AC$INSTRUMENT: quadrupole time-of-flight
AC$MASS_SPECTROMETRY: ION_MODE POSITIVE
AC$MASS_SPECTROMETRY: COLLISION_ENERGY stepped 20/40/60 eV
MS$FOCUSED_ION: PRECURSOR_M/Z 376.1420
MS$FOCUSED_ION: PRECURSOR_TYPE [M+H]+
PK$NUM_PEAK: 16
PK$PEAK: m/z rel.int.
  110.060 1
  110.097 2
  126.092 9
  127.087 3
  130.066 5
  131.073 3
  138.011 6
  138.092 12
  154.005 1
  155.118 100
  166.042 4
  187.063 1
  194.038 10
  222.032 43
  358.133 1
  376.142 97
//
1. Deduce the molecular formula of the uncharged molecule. C19H22ClN3O3
2. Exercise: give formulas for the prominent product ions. 222.032 C11H9ClNO2+; 155.118 C8H15N2O+; 138.092 C8H12NO+
3. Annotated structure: O=C(C1CCN(c2cccc(Cl)c2)C1=O)N1CCC(N2CCCC2=O)C1
